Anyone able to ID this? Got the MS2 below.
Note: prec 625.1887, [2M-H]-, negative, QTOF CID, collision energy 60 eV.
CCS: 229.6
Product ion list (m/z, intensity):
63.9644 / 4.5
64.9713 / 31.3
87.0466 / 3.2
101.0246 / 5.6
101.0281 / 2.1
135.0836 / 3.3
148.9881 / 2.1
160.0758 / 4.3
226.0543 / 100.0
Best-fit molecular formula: C14H19NO5S
Write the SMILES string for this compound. COc1ccc2c(c1)CN(S(=O)(=O)CCCC(=O)O)CC2
Proper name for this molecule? 4-[(7-methoxy-1,2,3,4-tetrahydroisoquinolin-2-yl)sulfonyl]butanoic acid
